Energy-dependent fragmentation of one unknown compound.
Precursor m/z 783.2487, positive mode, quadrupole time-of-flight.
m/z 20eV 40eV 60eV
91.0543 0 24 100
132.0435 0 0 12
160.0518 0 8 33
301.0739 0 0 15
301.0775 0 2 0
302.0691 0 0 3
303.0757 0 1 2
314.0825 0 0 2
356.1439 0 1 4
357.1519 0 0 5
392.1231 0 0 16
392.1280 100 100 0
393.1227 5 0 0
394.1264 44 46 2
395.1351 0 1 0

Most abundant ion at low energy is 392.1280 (C21H19ClN5O+); at high energy it is 91.0543 (C7H7+).
Adduct: [2M+H]+
Fragments: 392.1280 C21H19ClN5O+; 91.0543 C7H7+
Formula: C21H18ClN5O
Smiles: Cn1nnc2cc(C(=O)Nc3ccc(NCc4ccccc4)c(Cl)c3)ccc21
